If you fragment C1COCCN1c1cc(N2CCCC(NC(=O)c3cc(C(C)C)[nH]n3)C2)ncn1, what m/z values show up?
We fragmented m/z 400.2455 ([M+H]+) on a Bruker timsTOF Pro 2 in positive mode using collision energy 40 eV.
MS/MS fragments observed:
247.1558	999	C13H19N4O+
400.2466	348	C20H30N7O2+
193.1092	111	C9H13N4O+
219.1251	100	C11H15N4O+
264.1826	98	C13H22N5O+
137.0717	36	C7H9N2O+
220.1462	27	C12H18N3O+
